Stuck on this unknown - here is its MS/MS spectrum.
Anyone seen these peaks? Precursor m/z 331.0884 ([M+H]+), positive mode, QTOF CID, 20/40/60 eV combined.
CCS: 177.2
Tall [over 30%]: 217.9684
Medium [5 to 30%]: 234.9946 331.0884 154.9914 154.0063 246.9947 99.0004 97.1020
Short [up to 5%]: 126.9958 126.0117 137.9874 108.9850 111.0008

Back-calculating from [M+H]+, 331.0884 - 1.0073 yields a neutral mass of 330.0811 Da.
Elemental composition C14H19ClN2O3S (+1.9 ppm, RDBE 6), picked from 85 formulas within 10 ppm.
Annotated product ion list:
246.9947 C8H8ClN2O3S+, loss of C6H12
234.9946 C7H8ClN2O3S+, loss of C7H12
217.9684 C7H5ClNO3S+, loss of C7H15N
154.0063 C7H5ClNO+, loss of C7H15NO2S
97.1020 C7H13+, loss of C7H7ClN2O3S
Which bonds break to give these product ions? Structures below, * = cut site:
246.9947 *CNC(=O)c1ccc(S(N)(=O)=O)cc1Cl
234.9946 *NC(=O)c1ccc(S(N)(=O)=O)cc1Cl
217.9684 *C(=O)c1ccc(S(N)(=O)=O)cc1Cl
154.0063 *NC(=O)c1ccc(*)cc1Cl
The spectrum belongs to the C14H19ClN2O3S compound CC(C)C1(CNC(=O)c2ccc(S(N)(=O)=O)cc2Cl)CC1.
